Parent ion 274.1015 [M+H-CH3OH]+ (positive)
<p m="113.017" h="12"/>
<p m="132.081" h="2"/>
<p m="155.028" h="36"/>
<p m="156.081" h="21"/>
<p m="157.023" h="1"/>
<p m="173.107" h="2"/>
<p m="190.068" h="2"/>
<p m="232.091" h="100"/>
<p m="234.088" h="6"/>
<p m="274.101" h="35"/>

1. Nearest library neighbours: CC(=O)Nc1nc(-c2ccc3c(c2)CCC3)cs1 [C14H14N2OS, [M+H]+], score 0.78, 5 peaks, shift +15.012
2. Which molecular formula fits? C15H19N3O2S
3. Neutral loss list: C2H2O (ketene) to 232.091
4. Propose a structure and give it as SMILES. COC(C)c1cccc(NCc2csc(NC(C)=O)n2)c1
5. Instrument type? Bruker timsTOF Pro 2
6. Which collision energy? 20 eV
7. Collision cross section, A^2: 161.6
